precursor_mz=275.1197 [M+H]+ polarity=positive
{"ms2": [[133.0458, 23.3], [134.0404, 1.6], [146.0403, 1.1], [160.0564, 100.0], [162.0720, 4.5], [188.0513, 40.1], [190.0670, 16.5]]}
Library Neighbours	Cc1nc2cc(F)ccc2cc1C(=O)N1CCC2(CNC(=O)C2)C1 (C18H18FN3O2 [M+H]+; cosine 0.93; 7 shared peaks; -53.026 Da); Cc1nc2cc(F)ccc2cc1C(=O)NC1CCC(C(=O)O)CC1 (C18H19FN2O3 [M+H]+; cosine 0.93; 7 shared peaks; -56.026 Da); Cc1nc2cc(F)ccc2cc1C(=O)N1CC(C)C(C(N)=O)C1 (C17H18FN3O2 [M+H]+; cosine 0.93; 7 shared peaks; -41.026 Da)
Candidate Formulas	C15H15FN2O2 (+2.4 ppm), C10H16ClFN6 (+5.6 ppm), C9H17F3N2O4 (-5.9 ppm), C18H14N2O (+6.6 ppm), C7H20ClFN6S (-6.7 ppm); 25 CHNOPSFCl formulas within 10 ppm
Formula	C15H15FN2O2
Fragments	190.0670 C11H9FNO+, 188.0513 C11H7FNO+, 160.0564 C10H7FN+
Rdbe	9
Smiles	Cc1nc2cc(F)ccc2cc1C(=O)N1CCC(O)C1
Instrument	Bruker timsTOF Pro 2
Collision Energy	40 eV
Ccs	162.5
